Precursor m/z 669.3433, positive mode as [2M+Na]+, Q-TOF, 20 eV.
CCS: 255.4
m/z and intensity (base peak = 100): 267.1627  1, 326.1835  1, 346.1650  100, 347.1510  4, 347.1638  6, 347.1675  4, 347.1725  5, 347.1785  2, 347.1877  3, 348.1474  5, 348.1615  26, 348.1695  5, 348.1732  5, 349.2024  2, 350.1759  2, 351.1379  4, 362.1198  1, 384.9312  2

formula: C17H26ClN3O
precursor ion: C34H52Cl2N6NaO2+
smiles: CN(C)CC1CCN(C(=O)NCCCc2ccccc2Cl)C1
